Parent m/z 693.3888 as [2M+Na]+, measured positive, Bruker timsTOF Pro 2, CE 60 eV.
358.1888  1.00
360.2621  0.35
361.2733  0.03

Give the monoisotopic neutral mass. 335.1998
Formula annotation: C21H25N3O
Product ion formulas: 358.1888 C21H25N3NaO+
Identify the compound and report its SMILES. C=CCC(C(=O)N1CCC(c2nccc(C)n2)CC1)c1ccccc1
